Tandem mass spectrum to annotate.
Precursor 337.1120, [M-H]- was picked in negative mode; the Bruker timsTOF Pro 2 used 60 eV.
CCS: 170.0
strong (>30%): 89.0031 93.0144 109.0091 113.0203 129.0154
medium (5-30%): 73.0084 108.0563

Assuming [M-H]-, what neutral mass results? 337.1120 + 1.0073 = 338.1193 Da.
Of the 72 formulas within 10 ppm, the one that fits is C15H16F2N4O3 (+0.7 ppm, RDBE 9).
Assigned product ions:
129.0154 C6H3F2O-, loss of C9H12N4O2
113.0203 C6H3F2-, loss of C9H12N4O3
109.0091 C6H2FO-, loss of C9H13FN4O2
108.0563 C5H6N3-, loss of C10H9F2NO3
93.0144 C6H2F-, loss of C9H13FN4O3
Fragment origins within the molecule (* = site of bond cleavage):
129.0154 *Oc1c(F)ccc(F)c1*
113.0203 *c1c(F)ccc(F)c1*
108.0563 *CCC(*)c1ncn[nH]1
Everything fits COc1c(F)ccc(F)c1C(=O)NCC1CCC(c2ncn[nH]2)O1, a C15H16F2N4O3 molecule.
